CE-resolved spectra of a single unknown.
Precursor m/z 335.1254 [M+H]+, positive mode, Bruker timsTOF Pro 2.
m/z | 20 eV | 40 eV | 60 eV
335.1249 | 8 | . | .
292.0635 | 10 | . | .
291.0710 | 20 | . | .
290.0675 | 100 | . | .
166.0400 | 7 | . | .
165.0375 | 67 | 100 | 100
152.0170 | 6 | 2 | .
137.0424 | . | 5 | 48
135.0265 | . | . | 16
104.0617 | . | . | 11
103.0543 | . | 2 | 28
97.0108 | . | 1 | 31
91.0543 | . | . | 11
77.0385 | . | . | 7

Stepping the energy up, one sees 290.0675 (C15H16NOS2+) lose its lead to 165.0375 (C9H9OS+).
Fragments	290.0675 C15H16NOS2+; 165.0375 C9H9OS+; 137.0424 C8H9S+; 135.0265 C8H7S+; 97.0108 C5H5S+
Formula	C17H22N2OS2
Smiles	CN(C)C(CNC(=O)c1csc2c1CCCC2)c1cccs1
